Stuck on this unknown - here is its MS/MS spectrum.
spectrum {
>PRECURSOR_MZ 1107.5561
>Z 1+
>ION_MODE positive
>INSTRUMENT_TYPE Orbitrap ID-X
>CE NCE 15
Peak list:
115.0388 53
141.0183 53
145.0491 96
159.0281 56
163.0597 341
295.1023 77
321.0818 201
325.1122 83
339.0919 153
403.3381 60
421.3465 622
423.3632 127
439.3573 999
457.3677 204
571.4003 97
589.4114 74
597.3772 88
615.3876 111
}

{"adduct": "[M+H]+", "formula": "C53H86O24", "groups": "carboxylic acid, alcohol, glycoside", "smiles": "CC1(C)CC2C3=CCC4C5(C)CCC(OC6OC(C(=O)O)C(O)C(O)C6OC6OC(CO)C(O)C(O)C6O)C(C)(CO)C5CCC4(C)C3(C)CCC2(C)C(OC2OCC(O)C(OC3OC(CO)C(O)C(O)C3O)C2O)C1O"}
